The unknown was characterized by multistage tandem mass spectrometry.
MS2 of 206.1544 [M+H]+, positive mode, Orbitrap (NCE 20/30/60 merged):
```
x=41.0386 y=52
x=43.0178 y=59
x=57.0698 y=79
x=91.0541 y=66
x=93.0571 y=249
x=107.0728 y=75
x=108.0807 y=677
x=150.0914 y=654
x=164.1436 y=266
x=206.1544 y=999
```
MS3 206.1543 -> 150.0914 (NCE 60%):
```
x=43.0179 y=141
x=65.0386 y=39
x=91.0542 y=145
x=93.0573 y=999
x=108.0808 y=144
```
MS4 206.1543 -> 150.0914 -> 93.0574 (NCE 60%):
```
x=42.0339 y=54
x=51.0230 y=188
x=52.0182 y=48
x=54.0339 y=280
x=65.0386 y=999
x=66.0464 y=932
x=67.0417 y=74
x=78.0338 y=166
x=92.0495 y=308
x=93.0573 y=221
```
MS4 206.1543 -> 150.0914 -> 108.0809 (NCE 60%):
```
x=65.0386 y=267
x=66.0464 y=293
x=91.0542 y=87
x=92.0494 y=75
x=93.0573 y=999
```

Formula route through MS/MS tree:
C13H20NO+ -(C4H8)-> C9H12NO+ -(C2H2O)-> C7H10N+
{"formula": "C13H19NO", "class": "Anilides", "smiles": "CCCCc1ccc(NC(C)=O)c(C)c1"}
